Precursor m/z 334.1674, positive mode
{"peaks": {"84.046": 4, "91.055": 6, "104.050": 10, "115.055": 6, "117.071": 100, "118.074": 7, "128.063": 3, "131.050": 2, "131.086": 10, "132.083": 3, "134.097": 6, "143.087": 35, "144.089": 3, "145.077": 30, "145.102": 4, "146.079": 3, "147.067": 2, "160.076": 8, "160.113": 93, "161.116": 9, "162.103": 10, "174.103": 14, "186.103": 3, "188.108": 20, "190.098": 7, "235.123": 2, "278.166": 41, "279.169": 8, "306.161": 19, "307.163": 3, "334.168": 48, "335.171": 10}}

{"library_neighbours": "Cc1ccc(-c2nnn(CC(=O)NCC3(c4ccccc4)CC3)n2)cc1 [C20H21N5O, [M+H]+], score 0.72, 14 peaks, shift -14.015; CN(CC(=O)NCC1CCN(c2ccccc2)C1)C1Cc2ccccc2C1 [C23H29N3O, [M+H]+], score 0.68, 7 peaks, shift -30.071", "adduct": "[M+H]+", "formula": "C19H19N5O", "smiles": "CC(C(=O)NCC1Cc2ccccc21)n1nnc(-c2ccccc2)n1", "instrument": "Bruker timsTOF Pro 2", "collision_energy": "20 eV", "ccs": "182.2"}
